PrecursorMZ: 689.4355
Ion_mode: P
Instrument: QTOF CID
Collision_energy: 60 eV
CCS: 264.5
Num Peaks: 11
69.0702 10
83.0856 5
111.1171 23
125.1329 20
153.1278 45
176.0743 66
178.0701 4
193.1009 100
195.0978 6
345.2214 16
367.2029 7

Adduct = [2M+H]+
Neutral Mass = 344.2134
Formula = C17H32N2O3S
Precursor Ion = C34H65N4O6S2+
Fragments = 176.0743 C7H14NO2S+, 153.1278 C10H17O+, 125.1329 C9H17+, 111.1171 C8H15+, 83.0856 C6H11+, 69.0702 C5H9+
Smiles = CC1(C)CCCCC1CC(=O)NCC1CCN(S(C)(=O)=O)CC1
